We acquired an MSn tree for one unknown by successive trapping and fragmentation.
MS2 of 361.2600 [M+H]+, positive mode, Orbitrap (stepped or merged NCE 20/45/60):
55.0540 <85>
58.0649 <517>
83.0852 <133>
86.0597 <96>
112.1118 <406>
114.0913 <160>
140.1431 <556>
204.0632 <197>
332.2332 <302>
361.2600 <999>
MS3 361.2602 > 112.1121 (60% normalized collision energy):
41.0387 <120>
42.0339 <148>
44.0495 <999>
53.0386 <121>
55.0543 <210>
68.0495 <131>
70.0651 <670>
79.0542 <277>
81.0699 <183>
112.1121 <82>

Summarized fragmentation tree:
C20H33N4O2+ -(C13H19N3O2)-> C7H14N+
Formula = C20H32N4O2
Smiles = CC(C(=O)N(C)C1CCCCC1)n1cnc2c1CCNC21CCOCC1
